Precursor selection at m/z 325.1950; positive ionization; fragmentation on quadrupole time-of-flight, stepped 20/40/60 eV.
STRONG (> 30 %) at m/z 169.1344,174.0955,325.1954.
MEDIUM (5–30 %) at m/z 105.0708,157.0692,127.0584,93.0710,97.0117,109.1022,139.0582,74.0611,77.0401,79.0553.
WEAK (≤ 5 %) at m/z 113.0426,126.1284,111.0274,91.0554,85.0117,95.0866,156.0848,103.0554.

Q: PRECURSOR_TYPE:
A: [M+H]+
Q: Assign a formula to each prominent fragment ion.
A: 174.0955 C8H16NOS+, 169.1344 C9H17N2O+, 157.0692 C8H13OS+, 127.0584 C7H11S+, 109.1022 C8H13+, 105.0708 C8H9+, 97.0117 C5H5S+, 93.0710 C7H9+
Q: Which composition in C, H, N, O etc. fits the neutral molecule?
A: C17H28N2O2S
Q: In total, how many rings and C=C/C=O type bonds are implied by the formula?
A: 5
Q: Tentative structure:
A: O=C(NCC1CC2CCC1C2)NC1CCOC2(CCSC2)C1
Q: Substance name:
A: 3-({bicyclo[2.2.1]heptan-2-yl}methyl)-1-{6-oxa-2-thiaspiro[4.5]decan-9-yl}urea
